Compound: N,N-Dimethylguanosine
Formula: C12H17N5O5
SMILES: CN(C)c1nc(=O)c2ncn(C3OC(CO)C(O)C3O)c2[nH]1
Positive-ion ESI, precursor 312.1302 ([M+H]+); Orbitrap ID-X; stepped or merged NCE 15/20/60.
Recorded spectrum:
{"mz": [180.0882, 110.0349, 46.0652, 153.0408, 137.0823, 128.0455, 162.0776], "rel_int": [100, 13, 7, 7, 5, 2, 2], "label": ["C7H10N5O+", "", "C2H8N+", "", "", "", "C7H8N5+"]}
